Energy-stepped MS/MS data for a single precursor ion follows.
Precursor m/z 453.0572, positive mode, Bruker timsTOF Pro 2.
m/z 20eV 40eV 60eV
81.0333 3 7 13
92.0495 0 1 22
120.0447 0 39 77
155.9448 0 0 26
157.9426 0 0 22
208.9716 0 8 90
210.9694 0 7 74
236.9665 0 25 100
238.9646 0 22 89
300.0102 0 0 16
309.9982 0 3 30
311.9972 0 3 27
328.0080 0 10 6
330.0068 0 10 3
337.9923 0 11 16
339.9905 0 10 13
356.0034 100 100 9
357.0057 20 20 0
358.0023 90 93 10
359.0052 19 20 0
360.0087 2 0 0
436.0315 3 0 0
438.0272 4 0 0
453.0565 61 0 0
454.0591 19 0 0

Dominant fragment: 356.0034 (C16H11BrN3O2+) at low energy, 236.9665 (C9H6BrN2O+) at high energy.
adduct: [M+H]+
fragments: 356.0034 C16H11BrN3O2+, 337.9923 C16H9BrN3O+, 309.9982 C15H9BrN3+, 236.9665 C9H6BrN2O+, 208.9716 C8H6BrN2+, 120.0447 C7H6NO+, 92.0495 C6H6N+, 81.0333 C5H5O+
formula: C21H17BrN4O3
name: 2-[({7-bromo-4-oxo-4H-pyrido[1,2-a]pyrimidin-2-yl}methyl)amino]-N-[(furan-2-yl)methyl]benzamide
smiles: O=C(NCc1ccco1)c1ccccc1NCc1cc(=O)n2cc(Br)ccc2n1
